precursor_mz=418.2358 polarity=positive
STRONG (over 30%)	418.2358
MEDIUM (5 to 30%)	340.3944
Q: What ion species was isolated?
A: [M+Na]+
Q: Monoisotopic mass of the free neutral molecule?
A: 395.2460
Q: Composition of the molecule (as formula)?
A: C25H33NO3
Q: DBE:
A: 10
Q: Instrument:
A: Orbitrap ID-X
Q: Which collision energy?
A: merged NCE 20/30/60
